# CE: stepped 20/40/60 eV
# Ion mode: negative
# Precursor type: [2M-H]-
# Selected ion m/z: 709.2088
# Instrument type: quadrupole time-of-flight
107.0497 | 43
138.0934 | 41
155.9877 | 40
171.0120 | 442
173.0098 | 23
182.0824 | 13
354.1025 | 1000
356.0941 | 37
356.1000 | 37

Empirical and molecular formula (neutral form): C16H21NO6S. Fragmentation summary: 354.1025 C16H20NO6S-, 171.0120 C7H7O3S-, 107.0497 C7H7O-. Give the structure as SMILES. COc1ccc(S(=O)(=O)CC(C)C(=O)N2CCCC2C(=O)O)cc1.
